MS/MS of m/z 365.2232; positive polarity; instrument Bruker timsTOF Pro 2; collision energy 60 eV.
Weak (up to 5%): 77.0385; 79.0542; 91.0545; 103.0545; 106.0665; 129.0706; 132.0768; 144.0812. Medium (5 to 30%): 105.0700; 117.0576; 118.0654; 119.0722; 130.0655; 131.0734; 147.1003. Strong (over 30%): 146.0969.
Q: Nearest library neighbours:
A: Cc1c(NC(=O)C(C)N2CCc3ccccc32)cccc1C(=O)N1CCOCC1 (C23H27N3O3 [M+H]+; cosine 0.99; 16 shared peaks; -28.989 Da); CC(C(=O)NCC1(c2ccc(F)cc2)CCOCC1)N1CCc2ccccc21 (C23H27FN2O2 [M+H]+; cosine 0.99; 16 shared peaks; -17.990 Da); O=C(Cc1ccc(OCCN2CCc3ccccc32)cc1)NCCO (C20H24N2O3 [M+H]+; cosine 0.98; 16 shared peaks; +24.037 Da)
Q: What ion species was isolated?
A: [M+H]+
Q: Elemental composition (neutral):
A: C23H28N2O2
Q: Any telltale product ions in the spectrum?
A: 91.0545 = benzyl/tropylium; 77.0385 = phenyl
Q: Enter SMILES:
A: CC(C(=O)NCC1(c2ccccc2)CCOCC1)N1CCc2ccccc21
